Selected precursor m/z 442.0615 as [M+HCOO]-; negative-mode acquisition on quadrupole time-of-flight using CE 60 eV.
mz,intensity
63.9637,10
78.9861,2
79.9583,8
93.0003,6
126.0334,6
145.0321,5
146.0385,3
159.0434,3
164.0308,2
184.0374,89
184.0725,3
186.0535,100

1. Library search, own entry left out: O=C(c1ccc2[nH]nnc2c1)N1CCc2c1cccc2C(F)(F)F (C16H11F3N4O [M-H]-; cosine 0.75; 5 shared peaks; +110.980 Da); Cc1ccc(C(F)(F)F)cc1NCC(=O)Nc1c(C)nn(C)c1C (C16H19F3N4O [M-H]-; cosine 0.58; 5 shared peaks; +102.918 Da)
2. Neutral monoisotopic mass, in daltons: 397.0629
3. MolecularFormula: C15H18F3NO4S2
4. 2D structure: O=S1(=O)CCCC(CS(=O)(=O)N2CCc3c2cccc3C(F)(F)F)C1
